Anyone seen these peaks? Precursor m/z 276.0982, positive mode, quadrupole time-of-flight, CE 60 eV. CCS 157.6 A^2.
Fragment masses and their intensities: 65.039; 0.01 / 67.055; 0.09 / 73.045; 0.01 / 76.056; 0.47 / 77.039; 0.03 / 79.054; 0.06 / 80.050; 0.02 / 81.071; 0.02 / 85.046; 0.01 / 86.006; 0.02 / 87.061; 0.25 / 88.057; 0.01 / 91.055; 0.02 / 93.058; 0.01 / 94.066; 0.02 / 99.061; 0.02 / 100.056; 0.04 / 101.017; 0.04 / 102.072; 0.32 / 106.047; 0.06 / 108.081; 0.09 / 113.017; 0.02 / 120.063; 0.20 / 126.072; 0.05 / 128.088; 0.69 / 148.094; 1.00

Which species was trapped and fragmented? [M+H]+. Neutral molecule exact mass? 275.0904. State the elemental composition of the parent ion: C11H16F2N3OS+. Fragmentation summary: 148.094 C7H12F2N+, 128.088 C7H11FN+, 120.063 C5H8F2N+, 106.047 C4H6F2N+, 102.072 C5H9FN+, 87.061 C5H8F+, 79.054 C6H7+, 67.055 C5H7+. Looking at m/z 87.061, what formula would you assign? C5H8F+. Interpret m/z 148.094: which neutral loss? C4H4N2OS. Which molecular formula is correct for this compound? C11H15F2N3OS. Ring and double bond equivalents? 5. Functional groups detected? amide; tertiary amine; piperidine; thiazole. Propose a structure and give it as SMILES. c1cnc(NC(=O)CN2CCC(F)(F)C(C)C2)s1.
